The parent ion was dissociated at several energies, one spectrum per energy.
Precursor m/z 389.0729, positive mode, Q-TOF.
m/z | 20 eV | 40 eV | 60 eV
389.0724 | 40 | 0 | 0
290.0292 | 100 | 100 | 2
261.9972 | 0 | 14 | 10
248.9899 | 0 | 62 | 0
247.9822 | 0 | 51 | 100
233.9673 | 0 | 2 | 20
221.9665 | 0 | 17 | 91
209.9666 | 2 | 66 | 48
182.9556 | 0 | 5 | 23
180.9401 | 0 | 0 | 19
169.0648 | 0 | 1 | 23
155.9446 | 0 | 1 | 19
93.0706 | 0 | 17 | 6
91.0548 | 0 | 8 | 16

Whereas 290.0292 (C13H13BrN3+) is the most intense fragment under gentle conditions, 247.9822 (C10H7BrN3+) prevails under harsh ones.
Which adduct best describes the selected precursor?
[M+H]+
Top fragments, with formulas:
290.0292 C13H13BrN3+, 261.9972 C11H9BrN3+, 247.9822 C10H7BrN3+, 233.9673 C9H5BrN3+, 221.9665 C8H5BrN3+, 209.9666 C7H5BrN3+, 182.9556 C6H4BrN2+, 180.9401 C6H2BrN2+
Molecular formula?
C16H17BrN6O
Structural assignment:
Cn1c(C2C(C3CC3)CCN2c2ncc(Br)cc2C#N)n[nH]c1=O
